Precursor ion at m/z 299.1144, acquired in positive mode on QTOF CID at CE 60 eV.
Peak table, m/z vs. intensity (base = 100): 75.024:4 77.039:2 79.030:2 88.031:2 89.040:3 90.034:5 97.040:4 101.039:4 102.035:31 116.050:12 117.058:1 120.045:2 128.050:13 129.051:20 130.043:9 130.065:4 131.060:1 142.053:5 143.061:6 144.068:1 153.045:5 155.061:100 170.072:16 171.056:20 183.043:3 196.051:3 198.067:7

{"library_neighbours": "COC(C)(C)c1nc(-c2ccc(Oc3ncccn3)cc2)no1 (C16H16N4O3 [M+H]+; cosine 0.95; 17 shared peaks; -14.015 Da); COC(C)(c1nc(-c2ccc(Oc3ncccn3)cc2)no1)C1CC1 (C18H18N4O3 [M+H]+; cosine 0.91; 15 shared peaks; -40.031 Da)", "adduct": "[M+H]+", "formula": "C15H14N4O3", "smiles": "CCOCc1nc(-c2ccc(Oc3ncccn3)cc2)no1", "name": "2-{4-[5-(ethoxymethyl)-1,2,4-oxadiazol-3-yl]phenoxy}pyrimidine"}
